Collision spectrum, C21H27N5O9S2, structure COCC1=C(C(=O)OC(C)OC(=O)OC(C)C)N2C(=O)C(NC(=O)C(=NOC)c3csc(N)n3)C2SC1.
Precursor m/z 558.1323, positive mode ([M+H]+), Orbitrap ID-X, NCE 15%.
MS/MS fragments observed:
abundant, above 30% of base peak | 241.0381 410.0584
less abundant, 5-30% | 170.0264 324.0578 382.0634 396.0431 428.0694 558.1311
